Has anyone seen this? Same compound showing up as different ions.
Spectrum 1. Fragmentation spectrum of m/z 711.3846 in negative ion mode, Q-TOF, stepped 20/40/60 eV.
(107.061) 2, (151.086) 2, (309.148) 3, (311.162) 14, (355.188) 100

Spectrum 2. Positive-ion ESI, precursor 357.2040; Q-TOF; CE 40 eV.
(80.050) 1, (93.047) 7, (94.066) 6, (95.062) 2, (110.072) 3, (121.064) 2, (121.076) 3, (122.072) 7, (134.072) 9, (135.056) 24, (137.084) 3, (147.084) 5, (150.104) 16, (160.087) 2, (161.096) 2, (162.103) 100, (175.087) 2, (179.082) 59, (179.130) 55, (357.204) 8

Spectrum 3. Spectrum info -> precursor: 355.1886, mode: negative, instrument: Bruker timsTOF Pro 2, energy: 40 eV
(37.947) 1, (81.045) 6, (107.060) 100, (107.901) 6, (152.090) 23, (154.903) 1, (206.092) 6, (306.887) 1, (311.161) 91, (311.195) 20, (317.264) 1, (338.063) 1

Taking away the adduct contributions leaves 356.1959 from 711.3846 as [2M-H]-, 356.1967 from 357.2040 as [M+H]+, 356.1959 from 355.1886 as [M-H]-.
Q: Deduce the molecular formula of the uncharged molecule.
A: C18H24N6O2
Q: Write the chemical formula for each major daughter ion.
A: from the [2M-H]- precursor, 355.188 C18H23N6O2-; 311.162 C16H19N6O-; 309.148 C16H17N6O-
Q: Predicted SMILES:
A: CC1Cc2c(C(=O)NCc3nnc(C4CC4)n3C3CC3)n[nH]c2C(C)O1
